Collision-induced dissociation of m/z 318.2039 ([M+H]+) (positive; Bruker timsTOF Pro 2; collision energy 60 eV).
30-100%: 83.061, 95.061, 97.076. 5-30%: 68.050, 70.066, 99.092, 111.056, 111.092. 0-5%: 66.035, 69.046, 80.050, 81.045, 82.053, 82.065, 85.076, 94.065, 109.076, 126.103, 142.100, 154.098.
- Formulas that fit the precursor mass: C15H23N7O (+0.7 ppm), C13H28N5O2P (-4.5 ppm), C9H25F2N7O3 (-6.5 ppm), C17H32ClNS (+7.0 ppm); 16 CHNOPSFCl formulas within 10 ppm
- Formula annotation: C15H23N7O
- Suggested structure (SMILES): C1CN(C(=O)NCc2c[nH]nc2C)CC(c2nccn2C)N1C
